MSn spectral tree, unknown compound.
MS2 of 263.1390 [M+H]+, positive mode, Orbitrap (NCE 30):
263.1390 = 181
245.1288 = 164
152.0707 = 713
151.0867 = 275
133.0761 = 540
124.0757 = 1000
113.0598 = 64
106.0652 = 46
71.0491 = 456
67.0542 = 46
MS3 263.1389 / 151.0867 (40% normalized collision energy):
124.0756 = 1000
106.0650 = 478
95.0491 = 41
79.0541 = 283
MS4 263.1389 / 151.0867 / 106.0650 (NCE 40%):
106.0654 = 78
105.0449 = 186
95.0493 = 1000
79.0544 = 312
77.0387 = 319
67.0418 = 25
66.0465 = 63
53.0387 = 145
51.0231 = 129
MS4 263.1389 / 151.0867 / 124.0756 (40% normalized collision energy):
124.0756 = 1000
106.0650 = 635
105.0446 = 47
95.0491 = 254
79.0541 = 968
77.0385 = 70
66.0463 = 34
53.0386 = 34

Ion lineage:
C14H19N2O3+, minus C6H8O2 gives C8H11N2O+, minus CH3NO gives C7H8N+
C14H19N2O3+, minus C6H8O2 gives C8H11N2O+, minus CHN gives C7H10NO+
1. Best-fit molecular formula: C14H18N2O3
2. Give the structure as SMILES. c1(C)cc(C)nc(C(=O)NC2CC(CC(=O)O)C2)c1
